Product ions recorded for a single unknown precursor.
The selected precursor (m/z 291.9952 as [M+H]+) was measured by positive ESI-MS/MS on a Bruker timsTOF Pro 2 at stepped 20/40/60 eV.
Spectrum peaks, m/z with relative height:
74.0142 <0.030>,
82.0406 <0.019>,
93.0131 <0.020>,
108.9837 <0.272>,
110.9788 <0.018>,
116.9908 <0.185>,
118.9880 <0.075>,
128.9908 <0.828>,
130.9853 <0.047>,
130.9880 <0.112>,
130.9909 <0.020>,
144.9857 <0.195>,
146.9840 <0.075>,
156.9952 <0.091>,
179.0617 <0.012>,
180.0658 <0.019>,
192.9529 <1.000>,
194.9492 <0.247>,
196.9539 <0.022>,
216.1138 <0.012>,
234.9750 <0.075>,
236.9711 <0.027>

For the [M+H]+ case the neutral comes to 291.9952 - 1.0073 = 290.9879 Da.
Mass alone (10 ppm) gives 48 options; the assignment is C9H7ClFN3O3S, error -0.5 ppm, RDBE 7.
Going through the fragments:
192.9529 C6H3ClFO2S+, loss of C3H5N3O
128.9908 C6H3ClF+, loss of C3H5N3O3S
108.9837 C6H2Cl+, loss of C3H6FN3O3S
Cleavage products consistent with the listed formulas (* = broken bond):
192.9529 *S(=O)(=O)c1ccc(F)cc1Cl
128.9908 *c1ccc(F)cc1Cl
108.9837 *c1ccc(*)c(Cl)c1
Formula C9H7ClFN3O3S - structure c1(Cl)cc(F)ccc1S(=O)(=O)Nc1nonc1C.
